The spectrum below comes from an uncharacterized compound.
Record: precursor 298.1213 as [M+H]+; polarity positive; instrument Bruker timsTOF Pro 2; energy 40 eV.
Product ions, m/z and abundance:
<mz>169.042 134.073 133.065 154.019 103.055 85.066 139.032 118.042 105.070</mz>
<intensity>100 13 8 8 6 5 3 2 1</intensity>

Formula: C15H20ClNO3
Groups: amide; methoxy; benzene ring; aryl chloride
Smiles: COc1ccc(CCNC(=O)C2CCCOC2)c(Cl)c1
Name: N-[2-(2-chloro-4-methoxyphenyl)ethyl]oxane-3-carboxamide
